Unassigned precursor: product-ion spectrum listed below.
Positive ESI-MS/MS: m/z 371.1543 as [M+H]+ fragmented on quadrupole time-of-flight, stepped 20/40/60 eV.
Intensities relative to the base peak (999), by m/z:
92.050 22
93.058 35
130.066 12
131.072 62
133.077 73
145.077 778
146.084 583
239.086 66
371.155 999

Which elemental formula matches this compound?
C19H22N4O2S
Suggested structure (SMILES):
Cc1ccc2ncc(CN3CCc4ccc(S(=O)(=O)N(C)C)cc43)n2c1
